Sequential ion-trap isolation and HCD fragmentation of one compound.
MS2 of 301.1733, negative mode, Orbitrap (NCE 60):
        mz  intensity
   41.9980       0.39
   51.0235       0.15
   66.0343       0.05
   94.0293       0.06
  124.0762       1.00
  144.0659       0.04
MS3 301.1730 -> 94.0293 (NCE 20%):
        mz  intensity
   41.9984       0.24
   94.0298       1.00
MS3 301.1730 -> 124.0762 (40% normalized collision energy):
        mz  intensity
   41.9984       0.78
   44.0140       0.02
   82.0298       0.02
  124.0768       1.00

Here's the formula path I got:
C15H23F2N2O2- -(C10H19F2NO)-> C5H4NO-
C15H23F2N2O2- -(C8H13F2NO)-> C7H10NO-
In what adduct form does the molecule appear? [M-H]-. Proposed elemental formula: C15H24F2N2O2. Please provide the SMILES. CC(C)NC(=O)C1CCCC(NC(=O)C2C(C)C2(F)F)C1.
